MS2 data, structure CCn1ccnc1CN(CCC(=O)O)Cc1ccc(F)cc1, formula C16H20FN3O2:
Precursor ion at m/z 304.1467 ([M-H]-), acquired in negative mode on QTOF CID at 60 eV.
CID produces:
204.093:27 = C11H11FN3-
202.078:22 = C11H9FN3-
134.041:28 = C8H5FN-
124.058:7 = C7H7FN-
122.041:5 = C7H5FN-
114.035:7 = C8H4N-
109.046:4 = C7H6F-
108.056:19
95.030:100 = C6H4F-
94.040:25
92.026:13
81.046:89 = C4H5N2-
80.038:27 = C4H4N2-
79.031:7 = C4H3N2-
67.030:38 = C3H3N2-
65.014:3 = C3HN2-
